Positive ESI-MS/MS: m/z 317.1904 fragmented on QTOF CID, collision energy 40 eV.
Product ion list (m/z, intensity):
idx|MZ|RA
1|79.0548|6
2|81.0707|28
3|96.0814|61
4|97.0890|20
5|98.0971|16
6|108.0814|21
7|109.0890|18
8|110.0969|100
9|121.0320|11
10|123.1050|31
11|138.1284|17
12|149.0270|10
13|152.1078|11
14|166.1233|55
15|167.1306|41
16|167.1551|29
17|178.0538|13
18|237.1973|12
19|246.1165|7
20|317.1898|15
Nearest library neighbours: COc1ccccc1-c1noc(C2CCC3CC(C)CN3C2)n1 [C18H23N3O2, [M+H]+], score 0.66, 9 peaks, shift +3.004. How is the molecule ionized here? [M+H]+. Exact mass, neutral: 316.1821. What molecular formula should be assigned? C15H28N2O3S. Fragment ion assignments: 166.1233 C10H16NO+, 110.0969 C7H12N+, 96.0814 C6H10N+. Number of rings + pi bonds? 3. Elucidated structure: CC(C)(C(=O)N1CCCC(N2CCCC2)CC1)S(C)(=O)=O.
